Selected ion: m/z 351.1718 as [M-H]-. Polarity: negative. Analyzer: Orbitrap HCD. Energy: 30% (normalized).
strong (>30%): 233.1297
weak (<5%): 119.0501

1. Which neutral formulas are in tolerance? C13H26ClFN6O2 (+0.3 ppm), C21H24N2O3 (+1.1 ppm), C15H25N6O2P (+4.0 ppm); 23 CHNOPSFCl formulas within 5 ppm
2. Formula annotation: C21H24N2O3
3. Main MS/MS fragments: 233.1297 C13H17N2O2-; 119.0501 C8H7O-
4. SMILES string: CC(NC(=O)C1CCCN1C(=O)Cc1ccccc1)c1cccc(O)c1
